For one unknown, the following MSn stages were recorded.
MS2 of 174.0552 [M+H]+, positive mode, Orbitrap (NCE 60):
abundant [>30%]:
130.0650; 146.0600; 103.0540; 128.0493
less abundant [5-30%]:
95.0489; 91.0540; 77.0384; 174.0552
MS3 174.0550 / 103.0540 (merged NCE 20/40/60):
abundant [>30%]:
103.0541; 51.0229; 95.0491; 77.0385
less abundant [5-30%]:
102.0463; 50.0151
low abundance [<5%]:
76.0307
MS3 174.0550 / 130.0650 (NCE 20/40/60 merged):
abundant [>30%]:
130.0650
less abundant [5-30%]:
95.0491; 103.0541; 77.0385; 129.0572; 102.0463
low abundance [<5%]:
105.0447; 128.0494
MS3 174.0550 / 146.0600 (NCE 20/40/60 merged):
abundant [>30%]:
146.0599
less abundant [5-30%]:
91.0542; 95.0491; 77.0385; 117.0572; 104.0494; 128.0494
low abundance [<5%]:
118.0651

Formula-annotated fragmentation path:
C10H8NO2+, minus CO2 gives C9H8N+
C10H8NO2+, minus CO gives C9H8NO+
Question: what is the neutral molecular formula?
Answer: C10H7NO2
Question: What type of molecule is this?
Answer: Quinolines and derivatives / Quinoline carboxylic acids
Question: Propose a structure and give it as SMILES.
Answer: O=C(O)c1ccnc2ccccc12
Question: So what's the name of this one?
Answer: Quinoline-4-carboxylic acid
